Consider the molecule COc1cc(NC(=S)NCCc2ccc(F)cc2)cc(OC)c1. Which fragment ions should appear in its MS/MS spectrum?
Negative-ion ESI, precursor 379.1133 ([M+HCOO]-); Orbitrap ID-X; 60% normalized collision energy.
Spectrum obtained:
Ion m/z, Intensity, Ion
44.9979, 3, 
57.9755, 15, CNS-
122.0248, 3, 
125.0834, 4, 
137.0483, 100, C7H7NO2-
145.0409, 8, 
151.0627, 23, 
152.0718, 86, C8H10NO2-
162.0437, 4, 
177.0672, 7, 
